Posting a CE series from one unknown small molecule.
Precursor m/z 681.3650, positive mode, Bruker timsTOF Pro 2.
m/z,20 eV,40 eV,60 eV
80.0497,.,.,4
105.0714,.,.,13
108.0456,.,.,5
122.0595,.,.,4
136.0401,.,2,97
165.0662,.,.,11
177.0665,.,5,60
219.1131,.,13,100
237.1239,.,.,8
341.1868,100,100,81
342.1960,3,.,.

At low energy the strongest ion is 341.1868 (C20H25N2O3+), but at high energy 219.1131 (C12H15N2O2+) outgrows it.
Give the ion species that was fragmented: [2M+H]+
Fragment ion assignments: 341.1868 C20H25N2O3+; 219.1131 C12H15N2O2+; 177.0665 C9H9N2O2+; 165.0662 C8H9N2O2+; 136.0401 C7H6NO2+; 105.0714 C8H9+
Proposed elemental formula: C20H24N2O3
Annotated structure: N1(C(=O)c2ccn(C)c(=O)c2)CCC(OCCc2ccccc2)CC1
